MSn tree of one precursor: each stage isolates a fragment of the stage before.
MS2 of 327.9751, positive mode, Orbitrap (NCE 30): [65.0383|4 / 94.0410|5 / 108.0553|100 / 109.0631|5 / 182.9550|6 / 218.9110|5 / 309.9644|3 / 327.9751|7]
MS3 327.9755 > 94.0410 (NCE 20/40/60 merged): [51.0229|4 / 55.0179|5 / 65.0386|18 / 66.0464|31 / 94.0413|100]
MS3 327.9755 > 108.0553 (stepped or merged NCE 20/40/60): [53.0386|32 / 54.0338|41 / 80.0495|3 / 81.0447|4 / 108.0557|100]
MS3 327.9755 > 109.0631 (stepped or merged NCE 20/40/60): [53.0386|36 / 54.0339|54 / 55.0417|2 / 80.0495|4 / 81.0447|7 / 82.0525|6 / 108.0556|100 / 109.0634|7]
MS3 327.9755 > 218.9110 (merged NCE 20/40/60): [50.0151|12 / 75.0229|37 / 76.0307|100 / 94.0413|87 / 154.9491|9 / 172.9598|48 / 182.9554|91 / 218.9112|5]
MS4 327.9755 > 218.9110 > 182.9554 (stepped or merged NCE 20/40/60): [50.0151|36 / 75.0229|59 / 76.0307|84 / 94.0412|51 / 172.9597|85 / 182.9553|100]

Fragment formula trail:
C11H11BrN3O2S+ -(C6H5BrO2S)-> C5H6N3+
C11H11BrN3O2S+ -(C6H4BrO2S)-> C5H7N3+
C11H11BrN3O2S+ -(C5H7N3)-> C6H4BrO2S+
1. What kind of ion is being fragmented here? [M+H]+
2. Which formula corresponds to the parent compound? C11H10BrN3O2S
3. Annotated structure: O=S(=O)(NCc1cccnn1)c1ccccc1Br
